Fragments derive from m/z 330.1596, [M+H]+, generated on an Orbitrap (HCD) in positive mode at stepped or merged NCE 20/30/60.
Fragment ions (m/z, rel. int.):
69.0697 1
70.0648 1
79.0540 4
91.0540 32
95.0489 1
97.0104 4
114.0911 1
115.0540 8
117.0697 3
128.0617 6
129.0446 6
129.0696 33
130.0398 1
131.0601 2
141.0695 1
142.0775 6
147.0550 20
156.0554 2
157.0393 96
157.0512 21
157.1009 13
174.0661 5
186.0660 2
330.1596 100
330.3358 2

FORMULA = C21H19N3O
SMILES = O=C(c1ccc2nccnc2c1)N1CC2(CC(c3ccccc3)C2)C1
NAME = 6-{6-phenyl-2-azaspiro[3.3]heptane-2-carbonyl}quinoxaline
